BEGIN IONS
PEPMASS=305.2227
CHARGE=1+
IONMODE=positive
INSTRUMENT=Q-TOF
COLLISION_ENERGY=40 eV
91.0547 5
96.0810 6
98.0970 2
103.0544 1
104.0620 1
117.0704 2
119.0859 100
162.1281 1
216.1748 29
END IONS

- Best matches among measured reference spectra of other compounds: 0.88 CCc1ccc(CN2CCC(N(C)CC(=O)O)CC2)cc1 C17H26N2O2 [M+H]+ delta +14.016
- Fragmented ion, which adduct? [M+H]+
- Neutral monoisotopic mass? 304.2151
- Which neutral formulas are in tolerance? C11H28N8S (-1.1 ppm), C18H28N2O2 (+1.1 ppm), C17H33ClO2 (-4.9 ppm); 10 CHNOPSFCl formulas within 10 ppm
- Which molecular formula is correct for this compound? C18H28N2O2
- Assign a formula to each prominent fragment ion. 216.1748 C15H22N+, 119.0859 C9H11+, 96.0810 C6H10N+, 91.0547 C7H7+
- Any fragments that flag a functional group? 91.0547 = benzyl/tropylium
- Does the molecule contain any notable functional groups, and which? carboxylic acid, tertiary amine, benzene ring
- Deduced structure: CN(CC(=O)O)C1CCCN(Cc2cccc(CC)c2)CC1
